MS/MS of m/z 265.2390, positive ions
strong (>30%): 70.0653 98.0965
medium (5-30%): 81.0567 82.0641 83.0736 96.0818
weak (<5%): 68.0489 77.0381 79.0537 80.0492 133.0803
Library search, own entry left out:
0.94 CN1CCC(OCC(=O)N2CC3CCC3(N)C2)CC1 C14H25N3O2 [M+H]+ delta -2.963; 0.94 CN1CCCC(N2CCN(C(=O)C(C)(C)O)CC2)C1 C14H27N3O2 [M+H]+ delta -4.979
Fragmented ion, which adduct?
[M+H]+
Candidate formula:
C15H28N4
Assign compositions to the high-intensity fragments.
98.0965 C6H12N+; 96.0818 C6H10N+; 70.0653 C4H8N+
Q: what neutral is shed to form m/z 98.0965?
C9H17N3
Contained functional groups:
tertiary amine; piperidine; pyrazole
What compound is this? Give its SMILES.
C1CC(Nc2cnn(CC(C)C)c2CC)CCN1C
Structure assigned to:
N-[5-ethyl-1-(2-methylpropyl)-1H-pyrazol-4-yl]-1-methylpiperidin-4-amine
MS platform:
Bruker timsTOF Pro 2
Energy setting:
60 eV
CCS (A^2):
168.9
